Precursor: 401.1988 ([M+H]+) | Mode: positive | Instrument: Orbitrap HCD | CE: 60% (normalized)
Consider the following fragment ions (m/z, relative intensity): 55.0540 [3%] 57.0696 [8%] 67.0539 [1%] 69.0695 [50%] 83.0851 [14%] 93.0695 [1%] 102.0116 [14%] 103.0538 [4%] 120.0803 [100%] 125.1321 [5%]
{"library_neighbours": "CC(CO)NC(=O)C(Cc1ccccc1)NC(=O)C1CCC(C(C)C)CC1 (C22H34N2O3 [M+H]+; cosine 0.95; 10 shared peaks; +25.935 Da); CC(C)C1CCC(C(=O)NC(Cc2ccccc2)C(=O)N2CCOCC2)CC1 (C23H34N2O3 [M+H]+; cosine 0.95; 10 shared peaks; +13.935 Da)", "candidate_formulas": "C12H28N6O9 (-0.6 ppm), C19H27F3N4S (+1.7 ppm), C21H28N4O2S (-4.4 ppm); 47 CHNOPSFCl formulas within 5 ppm", "formula": "C21H28N4O2S", "rdbe": "10", "groups": "amide; benzene ring", "name": "N-)(2R)-1-oxo-3-phenyl-1-(1,3,4-thiadiazol-2-ylamino)propan-2-yl(-4-propan-2-ylcyclohexane-1-carboxamide", "smiles": "O=C(Nc1nncs1)C(Cc1ccccc1)NC(=O)C1CCC(C(C)C)CC1"}
